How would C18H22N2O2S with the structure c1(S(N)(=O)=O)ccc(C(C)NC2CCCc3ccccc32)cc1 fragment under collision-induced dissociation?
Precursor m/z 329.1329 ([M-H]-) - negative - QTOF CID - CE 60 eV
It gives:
- 119.0619 (1.00),
- 182.0275 (0.62) = C8H8NO2S-,
- 118.0659 (0.41) = C8H8N-,
- 183.0237 (0.25),
- 183.0354 (0.08) = C8H9NO2S-,
- 92.0501 (0.07),
- 155.0032 (0.04) = C6H5NO2S-,
- 79.9813 (0.04) = H2NO2S-,
- 117.0436 (0.03)
Collision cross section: 191.0
